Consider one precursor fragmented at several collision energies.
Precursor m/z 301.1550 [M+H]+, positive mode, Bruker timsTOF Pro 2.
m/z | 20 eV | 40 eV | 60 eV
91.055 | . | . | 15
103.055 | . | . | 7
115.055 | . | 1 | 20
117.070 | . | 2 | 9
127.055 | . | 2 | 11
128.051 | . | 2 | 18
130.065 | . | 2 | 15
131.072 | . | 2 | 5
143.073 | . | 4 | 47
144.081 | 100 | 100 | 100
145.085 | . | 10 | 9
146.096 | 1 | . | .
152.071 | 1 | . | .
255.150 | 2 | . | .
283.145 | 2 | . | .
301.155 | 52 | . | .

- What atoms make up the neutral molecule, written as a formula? C17H20N2O3
- Compound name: 1-[2-(3-methyl-1H-indol-1-yl)acetyl]piperidine-3-carboxylic acid
- Elucidated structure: Cc1cn(CC(=O)N2CCCC(C(=O)O)C2)c2ccccc12
